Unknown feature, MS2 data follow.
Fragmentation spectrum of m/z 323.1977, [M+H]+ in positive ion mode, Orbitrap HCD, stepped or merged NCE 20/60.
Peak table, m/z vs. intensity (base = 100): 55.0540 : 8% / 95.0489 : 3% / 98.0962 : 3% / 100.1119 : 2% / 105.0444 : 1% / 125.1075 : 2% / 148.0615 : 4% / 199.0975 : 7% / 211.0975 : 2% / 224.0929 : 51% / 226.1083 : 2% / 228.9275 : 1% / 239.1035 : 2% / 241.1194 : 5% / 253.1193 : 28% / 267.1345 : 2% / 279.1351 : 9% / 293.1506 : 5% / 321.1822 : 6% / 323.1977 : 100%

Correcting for [M+H]+, the parent compound comes out at 323.1977 - 1.0073 = 322.1904 Da.
Mass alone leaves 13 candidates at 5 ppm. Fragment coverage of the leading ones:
C10H23F5N6 0.0 ppm, 78%
C14H27FN2O5 +0.1 ppm, 93%
C18H22N6 -0.5 ppm, 97%
C20H25F3 -1.3 ppm, 44%
C15H31O5P -1.5 ppm, 44%
Assigning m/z 148.0615 as C6H6N5+ works for C18H22N6; the same peak has no subformula in C14H27FN2O5.
With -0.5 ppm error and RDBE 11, C18H22N6 fits the fragments better than the alternatives.
MS2 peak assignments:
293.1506 C16H17N6+, loss of C2H6
279.1351 C15H15N6+, loss of C3H8
253.1193 C13H13N6+, loss of C5H10
241.1194 C12H13N6+, loss of C6H10
224.0929 C12H10N5+, loss of C6H13N
199.0975 C11H11N4+, loss of C7H12N2
55.0540 C4H7+, loss of C14H16N6
Cleavage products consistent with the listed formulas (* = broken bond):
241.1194 *N(*)c1nc(Nc2ccccc2)c2cnn(C)c2n1
224.0929 *c1nc(Nc2ccccc2)c2cnn(C)c2n1
Here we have 1-methyl-6-(4-methylpiperidin-1-yl)-N-phenyl-1H-pyrazolo[3,4-d]pyrimidin-4-amine, C18H22N6, whose SMILES is CC1CCN(c2nc(Nc3ccccc3)c3cnn(C)c3n2)CC1.
